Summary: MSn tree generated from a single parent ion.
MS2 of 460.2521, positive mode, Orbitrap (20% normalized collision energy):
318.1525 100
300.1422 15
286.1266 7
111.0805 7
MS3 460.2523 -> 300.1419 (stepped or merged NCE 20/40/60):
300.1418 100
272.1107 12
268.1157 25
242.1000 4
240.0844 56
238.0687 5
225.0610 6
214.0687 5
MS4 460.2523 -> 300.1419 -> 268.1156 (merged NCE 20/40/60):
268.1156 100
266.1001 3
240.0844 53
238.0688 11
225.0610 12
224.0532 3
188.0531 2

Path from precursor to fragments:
C26H38NO4S+ -(C8H16O3)-> C18H22NOS+ -(CH4O)-> C17H18NS+
Q: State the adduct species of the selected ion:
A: [M+H]+
Q: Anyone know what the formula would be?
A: C26H37NO4S
Q: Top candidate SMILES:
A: COC1CCC(N(C(=O)C2CCC(C)CC2)c2cc(C3=CCCCC3)sc2C(=O)O)CC1
